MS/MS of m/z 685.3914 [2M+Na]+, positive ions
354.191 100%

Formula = C17H25N5O2
Fragments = 354.191 C17H25N5NaO2+
Rdbe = 8
Instrument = Bruker timsTOF Pro 2
Collision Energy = 40 eV
Ccs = 257.7
